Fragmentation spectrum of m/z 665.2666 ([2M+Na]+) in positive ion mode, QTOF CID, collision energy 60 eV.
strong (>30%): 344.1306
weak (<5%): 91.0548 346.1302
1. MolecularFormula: C17H23NO3S
2. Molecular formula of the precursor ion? C34H46N2NaO6S2+
3. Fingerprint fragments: 91.0548 = benzyl/tropylium
4. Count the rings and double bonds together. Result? 7
5. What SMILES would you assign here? CCC1(CNC(=O)C2Cc3cc(C)ccc3S2(=O)=O)CCC1
